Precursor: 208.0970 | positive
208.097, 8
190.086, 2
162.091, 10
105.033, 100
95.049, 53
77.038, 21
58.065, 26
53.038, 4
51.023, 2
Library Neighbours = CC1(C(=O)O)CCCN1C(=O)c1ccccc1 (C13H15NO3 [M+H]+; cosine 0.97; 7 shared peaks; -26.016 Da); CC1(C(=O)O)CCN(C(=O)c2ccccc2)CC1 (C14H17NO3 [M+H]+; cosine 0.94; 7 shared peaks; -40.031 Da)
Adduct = [M+H]+
Formula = C11H13NO3
Precursor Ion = C11H14NO3+
Fragments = 105.033 C7H5O+; 77.038 C6H5+; 58.065 C3H8N+
Diagnostic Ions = 105.033 = benzoyl; 77.038 = phenyl
Name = N-benzoyl-2-methylalanine
Smiles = CC(C)(NC(=O)c1ccccc1)C(=O)O
Instrument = Orbitrap ID-X
Collision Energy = merged NCE 15/20/60
